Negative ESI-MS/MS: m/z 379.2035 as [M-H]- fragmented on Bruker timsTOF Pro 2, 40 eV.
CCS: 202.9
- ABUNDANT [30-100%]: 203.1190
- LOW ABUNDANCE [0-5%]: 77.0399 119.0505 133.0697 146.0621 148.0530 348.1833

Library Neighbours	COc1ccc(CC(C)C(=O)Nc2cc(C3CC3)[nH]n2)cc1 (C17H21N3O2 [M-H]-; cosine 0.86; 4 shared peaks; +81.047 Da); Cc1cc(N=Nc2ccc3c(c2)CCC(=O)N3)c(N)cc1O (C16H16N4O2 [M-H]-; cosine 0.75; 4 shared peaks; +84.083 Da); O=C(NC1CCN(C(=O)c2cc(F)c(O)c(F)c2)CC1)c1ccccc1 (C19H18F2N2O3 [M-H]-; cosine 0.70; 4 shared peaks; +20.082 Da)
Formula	C23H28N2O3
Fragments	203.1190 C12H15N2O-; 119.0505 C8H7O-; 77.0399 C6H5-
Smiles	CCOc1ccccc1CCC(=O)N1CCC(NC(=O)c2ccccc2)CC1
Name	N-{1-[3-(2-ethoxyphenyl)propanoyl]piperidin-4-yl}benzamide
